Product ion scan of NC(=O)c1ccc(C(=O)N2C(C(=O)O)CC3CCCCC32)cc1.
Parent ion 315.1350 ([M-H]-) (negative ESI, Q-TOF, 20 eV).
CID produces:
(120.0457) 0.59 C7H6NO-
(189.0672) 0.04 C10H9N2O2-
(228.1389) 0.03 C15H18NO-
(241.1344) 0.02 C15H17N2O-
(243.1504) 0.33 C15H19N2O-
(269.1293) 0.07 C16H17N2O2-
(271.1452) 0.27 C16H19N2O2-
(315.1352) 1.00 C17H19N2O4-
CCS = 178.5
